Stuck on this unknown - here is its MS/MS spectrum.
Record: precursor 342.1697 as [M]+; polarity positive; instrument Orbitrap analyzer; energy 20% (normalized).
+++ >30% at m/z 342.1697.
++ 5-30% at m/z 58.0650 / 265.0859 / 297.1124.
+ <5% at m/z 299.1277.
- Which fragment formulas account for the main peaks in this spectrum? 299.1277 C18H19O4+; 297.1124 C18H17O4+; 265.0859 C17H13O3+; 58.0650 C3H8N+
- Fragment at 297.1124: C18H17O4+
- Which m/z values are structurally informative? 58.0650 = dimethyliminium
- Which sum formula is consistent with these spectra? C20H24NO4+
- Best-matching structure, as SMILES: COc1ccc2c(c1O)-c1c(O)c(OC)cc3c1C(C2)[N+](C)(C)CC3
- Structure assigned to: Magnoflorine
- Known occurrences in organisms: Thalictrum minus, Phellodendron amurense, Zanthoxylum nitidum, Thalictrum simplex, among others
